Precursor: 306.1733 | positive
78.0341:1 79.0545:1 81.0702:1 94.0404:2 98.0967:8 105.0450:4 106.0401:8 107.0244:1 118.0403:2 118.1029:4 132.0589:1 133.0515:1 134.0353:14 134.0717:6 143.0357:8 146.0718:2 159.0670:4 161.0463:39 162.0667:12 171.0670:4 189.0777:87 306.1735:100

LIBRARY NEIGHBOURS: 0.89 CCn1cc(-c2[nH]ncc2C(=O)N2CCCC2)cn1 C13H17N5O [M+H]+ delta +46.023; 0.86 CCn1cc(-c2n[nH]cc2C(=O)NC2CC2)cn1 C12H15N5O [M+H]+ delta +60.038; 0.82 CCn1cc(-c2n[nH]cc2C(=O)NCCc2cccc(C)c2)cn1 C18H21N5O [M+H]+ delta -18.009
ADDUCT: [M+H]+
FORMULA: C15H20FN5O
PRECURSOR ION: C15H21FN5O+
SMILES: n1(CC)cc(-c2n[nH]cc2C(=O)N2CCCCC(F)C2)cn1
INSTRUMENT: Bruker timsTOF Pro 2
COLLISION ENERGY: stepped 20/40/60 eV
CCS: 173.6
